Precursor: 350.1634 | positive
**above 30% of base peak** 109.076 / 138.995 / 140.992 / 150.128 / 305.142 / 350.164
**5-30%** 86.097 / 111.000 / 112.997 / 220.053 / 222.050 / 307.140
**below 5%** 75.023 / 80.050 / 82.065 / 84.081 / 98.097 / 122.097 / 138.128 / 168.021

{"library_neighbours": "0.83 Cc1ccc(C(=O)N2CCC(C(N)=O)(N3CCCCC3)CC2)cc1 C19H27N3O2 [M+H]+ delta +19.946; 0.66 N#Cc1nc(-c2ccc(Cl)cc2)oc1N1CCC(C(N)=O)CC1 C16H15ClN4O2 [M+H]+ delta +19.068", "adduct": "[M+H]+", "formula": "C18H24ClN3O2", "precursor_ion": "C18H25ClN3O2+", "diagnostic_ions": "84.081 = tetrahydropyridinium (piperidine type)", "smiles": "NC(=O)C1(N2CCCCC2)CCN(C(=O)c2ccccc2Cl)CC1", "instrument": "Bruker timsTOF Pro 2", "collision_energy": "20/40/60 eV combined", "ccs": "180.3"}
